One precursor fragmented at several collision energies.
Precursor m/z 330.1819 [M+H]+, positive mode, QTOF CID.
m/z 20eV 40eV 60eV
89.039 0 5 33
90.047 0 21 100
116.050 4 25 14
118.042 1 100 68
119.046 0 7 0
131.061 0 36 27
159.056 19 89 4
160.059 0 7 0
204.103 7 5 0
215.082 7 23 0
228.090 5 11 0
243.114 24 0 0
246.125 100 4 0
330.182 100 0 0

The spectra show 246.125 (C13H16N3O2+) as the strongest signal at low energy, with 90.047 (C7H6+) taking its place at high energy.
fragments: 246.125 C13H16N3O2+, 243.114 C14H15N2O2+, 228.090 C13H12N2O2+, 215.082 C12H11N2O2+, 159.056 C9H7N2O+, 131.061 C8H7N2+, 116.050 C8H6N+, 90.047 C7H6+
formula: C18H23N3O3
smiles: COC1(c2noc(-c3ccc(CN4CCOCC4)cc3)n2)CCC1
